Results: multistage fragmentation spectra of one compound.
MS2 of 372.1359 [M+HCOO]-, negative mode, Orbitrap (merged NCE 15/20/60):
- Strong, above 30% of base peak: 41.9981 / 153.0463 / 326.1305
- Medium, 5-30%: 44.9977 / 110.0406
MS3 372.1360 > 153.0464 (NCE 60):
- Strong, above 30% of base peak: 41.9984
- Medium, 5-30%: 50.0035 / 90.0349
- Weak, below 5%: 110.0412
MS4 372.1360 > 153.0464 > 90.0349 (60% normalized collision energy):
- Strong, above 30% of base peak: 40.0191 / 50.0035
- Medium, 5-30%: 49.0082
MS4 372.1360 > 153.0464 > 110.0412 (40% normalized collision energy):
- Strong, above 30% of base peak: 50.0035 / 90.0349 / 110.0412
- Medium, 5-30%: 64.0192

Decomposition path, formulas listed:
C19H19FN3O4- -(C12H13NO3)-> C7H6FN2O- -(CH2FNO)-> C6H4N-
C19H19FN3O4- -(C12H13NO3)-> C7H6FN2O- -(CHNO)-> C6H5FN-
Formula	C18H18FN3O2
Smiles	NC(=O)c1cc(NC(=O)NC2(Cc3ccccc3)CC2)ccc1F
